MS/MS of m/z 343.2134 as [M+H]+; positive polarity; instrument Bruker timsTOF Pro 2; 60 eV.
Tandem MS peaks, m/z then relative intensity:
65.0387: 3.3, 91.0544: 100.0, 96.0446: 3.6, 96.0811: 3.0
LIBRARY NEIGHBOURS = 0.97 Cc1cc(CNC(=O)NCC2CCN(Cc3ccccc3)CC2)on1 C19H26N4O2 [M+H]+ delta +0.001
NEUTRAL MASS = 342.2056
FORMULA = C19H26N4O2
PRECURSOR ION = C19H27N4O2+
FRAGMENTS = 96.0446 C5H6NO+; 91.0544 C7H7+; 65.0387 C5H5+
DIAGNOSTIC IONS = 91.0544 = benzyl/tropylium
SMILES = Cc1cc(CNC(=O)NCC2CCCN(Cc3ccccc3)C2)no1
NAME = 1-[(1-benzylpiperidin-3-yl)methyl]-3-[(5-methyl-1,2-oxazol-3-yl)methyl]urea
